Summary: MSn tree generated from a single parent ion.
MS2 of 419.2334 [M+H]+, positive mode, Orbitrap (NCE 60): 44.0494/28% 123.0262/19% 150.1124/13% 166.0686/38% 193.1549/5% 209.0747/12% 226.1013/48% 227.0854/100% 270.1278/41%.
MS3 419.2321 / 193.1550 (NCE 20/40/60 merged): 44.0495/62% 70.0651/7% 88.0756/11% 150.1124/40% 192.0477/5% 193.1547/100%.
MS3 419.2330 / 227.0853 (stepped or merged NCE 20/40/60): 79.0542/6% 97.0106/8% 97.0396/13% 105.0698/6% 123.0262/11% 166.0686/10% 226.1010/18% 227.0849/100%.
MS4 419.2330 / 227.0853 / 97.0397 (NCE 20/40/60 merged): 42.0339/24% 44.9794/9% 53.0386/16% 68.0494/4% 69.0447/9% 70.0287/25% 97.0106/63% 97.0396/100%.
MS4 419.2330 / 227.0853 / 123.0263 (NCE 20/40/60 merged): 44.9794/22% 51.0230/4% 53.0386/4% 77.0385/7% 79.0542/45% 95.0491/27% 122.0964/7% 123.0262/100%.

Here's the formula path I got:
C18H35N4O5S+, minus C10H14N2O2S gives C8H21N2O3+
FORMULA	C18H34N4O5S
NAME	Biotin-PEG3-Amine
SMILES	NCCOCCOCCOCCNC(=O)CCCCC1SCC2NC(=O)NC21
